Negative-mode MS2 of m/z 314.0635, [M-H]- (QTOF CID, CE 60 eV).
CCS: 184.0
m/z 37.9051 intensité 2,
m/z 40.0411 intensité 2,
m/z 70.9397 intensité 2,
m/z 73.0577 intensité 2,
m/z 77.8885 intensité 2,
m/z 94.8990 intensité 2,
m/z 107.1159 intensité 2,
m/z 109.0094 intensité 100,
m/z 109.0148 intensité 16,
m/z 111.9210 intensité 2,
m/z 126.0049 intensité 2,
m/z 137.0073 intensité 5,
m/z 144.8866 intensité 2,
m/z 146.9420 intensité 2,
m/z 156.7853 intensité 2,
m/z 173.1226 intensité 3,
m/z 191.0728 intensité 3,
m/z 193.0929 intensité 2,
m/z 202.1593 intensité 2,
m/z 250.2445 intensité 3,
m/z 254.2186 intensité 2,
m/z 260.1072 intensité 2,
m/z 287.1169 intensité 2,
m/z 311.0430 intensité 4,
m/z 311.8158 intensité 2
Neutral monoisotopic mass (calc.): 315.0696
Formula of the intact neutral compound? C14H18ClNO3S
Major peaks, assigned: 137.0073 C7H5OS-
Inferred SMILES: CC1C(C(=O)O)CCCN1C(=O)CCc1cc(Cl)cs1
Substance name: rac-(2R,3R)-1-[3-(4-chlorothiophen-2-yl)propanoyl]-2-methylpiperidine-3-carboxylic acid
